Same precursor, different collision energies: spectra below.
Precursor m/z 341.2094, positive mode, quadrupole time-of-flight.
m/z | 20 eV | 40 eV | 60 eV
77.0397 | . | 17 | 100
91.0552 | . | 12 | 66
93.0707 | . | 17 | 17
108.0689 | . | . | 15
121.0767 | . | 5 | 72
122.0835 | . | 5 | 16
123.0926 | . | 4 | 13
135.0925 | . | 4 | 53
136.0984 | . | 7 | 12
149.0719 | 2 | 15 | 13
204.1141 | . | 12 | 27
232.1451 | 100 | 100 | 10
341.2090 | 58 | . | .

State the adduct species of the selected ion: [M+H]+
Fragment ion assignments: 232.1451 C13H18N3O+, 204.1141 C11H14N3O+, 149.0719 C8H9N2O+, 135.0925 C8H11N2+, 123.0926 C7H11N2+, 121.0767 C7H9N2+, 108.0689 C6H8N2+
Formula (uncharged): C18H24N6O
Inferred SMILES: CCc1nnc(C)cc1C(=O)N1CCCC1Cn1cc(C2CC2)nn1
